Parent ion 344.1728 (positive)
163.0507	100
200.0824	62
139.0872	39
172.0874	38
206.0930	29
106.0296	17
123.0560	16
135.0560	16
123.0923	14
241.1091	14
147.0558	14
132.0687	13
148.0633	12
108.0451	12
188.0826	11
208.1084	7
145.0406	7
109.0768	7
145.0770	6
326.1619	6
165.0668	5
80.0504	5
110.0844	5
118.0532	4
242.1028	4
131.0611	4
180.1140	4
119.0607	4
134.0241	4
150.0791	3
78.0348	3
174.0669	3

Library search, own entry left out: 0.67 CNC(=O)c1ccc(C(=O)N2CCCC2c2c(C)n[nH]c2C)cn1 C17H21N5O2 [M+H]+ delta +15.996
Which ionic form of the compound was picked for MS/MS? [M+H]+
Monoisotopic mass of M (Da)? 343.1644
Which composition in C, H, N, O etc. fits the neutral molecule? C17H21N5O3
Determine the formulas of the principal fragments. 206.0930 C10H12N3O2+; 200.0824 C11H10N3O+; 172.0874 C10H10N3+; 163.0507 C8H7N2O2+; 139.0872 C7H11N2O+; 135.0560 C7H7N2O+; 123.0560 C6H7N2O+; 106.0296 C6H4NO+
What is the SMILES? CNC(=O)c1ccc(C(=O)N2CCOCC2c2c(C)n[nH]c2C)cn1
Instrument: Bruker timsTOF Pro 2
Collision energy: 40 eV
